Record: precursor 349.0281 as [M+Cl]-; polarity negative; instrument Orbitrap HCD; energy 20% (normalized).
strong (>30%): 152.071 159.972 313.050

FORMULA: C14H16Cl2N2O2
SMILES: NC(=O)C1CCCCC1C(=O)Nc1ccc(Cl)c(Cl)c1
NAME: Lu AF21934
